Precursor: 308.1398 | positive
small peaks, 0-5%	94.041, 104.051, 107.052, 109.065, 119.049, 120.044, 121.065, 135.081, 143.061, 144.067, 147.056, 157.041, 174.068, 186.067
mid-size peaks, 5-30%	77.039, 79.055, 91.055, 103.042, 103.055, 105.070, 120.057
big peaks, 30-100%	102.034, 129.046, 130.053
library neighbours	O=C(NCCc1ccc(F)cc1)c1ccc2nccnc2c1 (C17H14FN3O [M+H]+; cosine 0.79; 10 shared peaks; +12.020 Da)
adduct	[M+H]+
neutral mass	307.1321
formula	C18H17N3O2
diagnostic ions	121.065 = methoxybenzyl, 91.055 = benzyl/tropylium, 77.039 = phenyl
smiles	COc1ccc(CCNC(=O)c2ccc3nccnc3c2)cc1
instrument	Bruker timsTOF Pro 2
collision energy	60 eV
ccs	165.9
